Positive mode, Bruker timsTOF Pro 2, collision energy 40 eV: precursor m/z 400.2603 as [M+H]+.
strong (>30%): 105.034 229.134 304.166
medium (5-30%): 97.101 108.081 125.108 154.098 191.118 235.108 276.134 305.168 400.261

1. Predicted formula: C23H33N3O3
2. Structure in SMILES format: CC1CCCCC1OCC(=O)NCC1CN(C(=O)c2ccccc2)C2CCN1C2
